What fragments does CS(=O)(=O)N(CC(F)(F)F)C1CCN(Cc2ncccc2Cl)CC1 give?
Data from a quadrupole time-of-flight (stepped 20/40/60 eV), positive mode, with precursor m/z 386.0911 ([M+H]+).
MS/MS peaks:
m/z          intensidade
-------------------------
386.092      100
127.019      34
193.095      22
273.088      18
209.085      16
155.037      12
181.095      11
CCS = 181.3
